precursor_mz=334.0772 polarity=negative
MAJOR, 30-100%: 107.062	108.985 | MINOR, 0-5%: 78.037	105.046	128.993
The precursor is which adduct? [M-H]-. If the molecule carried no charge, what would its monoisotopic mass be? 335.0837. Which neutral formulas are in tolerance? C16H15ClFN3O2 (+2.4 ppm), C14H20ClFNO3P (-2.6 ppm), C14H11F2N5O3 (+4.4 ppm), C11H18ClN5O3S (+7.7 ppm); 79 CHNOPSFCl formulas within 10 ppm. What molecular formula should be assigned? C16H15ClFN3O2. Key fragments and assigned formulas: 128.993 C6H3ClF-; 108.985 C6H2Cl-. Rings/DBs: 10. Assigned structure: C(CNC(=O)c1ccc(Cl)cc1F)C(=O)Nc1ccc(C)cn1. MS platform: Bruker timsTOF Pro 2. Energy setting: 60 eV. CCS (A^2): 177.5.
